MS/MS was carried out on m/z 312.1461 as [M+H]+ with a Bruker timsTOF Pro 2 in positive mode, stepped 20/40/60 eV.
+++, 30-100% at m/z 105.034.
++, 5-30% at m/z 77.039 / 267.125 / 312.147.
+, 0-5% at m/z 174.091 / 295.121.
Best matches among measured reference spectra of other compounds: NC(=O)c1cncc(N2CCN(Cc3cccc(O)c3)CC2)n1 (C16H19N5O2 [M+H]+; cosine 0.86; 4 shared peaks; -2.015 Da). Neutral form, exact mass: 311.1382. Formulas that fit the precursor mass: C16H17N5O2 (+1.9 ppm), C10H22ClN5O4 (+9.0 ppm), C14H16F3N5 (+9.8 ppm); 29 CHNOPSFCl formulas within 10 ppm. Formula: C16H17N5O2. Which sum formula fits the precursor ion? C16H18N5O2+. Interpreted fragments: 267.125 C15H15N4O+, 105.034 C7H5O+, 77.039 C6H5+. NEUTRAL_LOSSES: CH3NO (formamide (or NH3 + CO)) to 267.125. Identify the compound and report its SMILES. NC(=O)c1cncc(N2CCN(C(=O)c3ccccc3)CC2)n1. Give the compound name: 6-(4-benzoylpiperazin-1-yl)pyrazine-2-carboxamide.
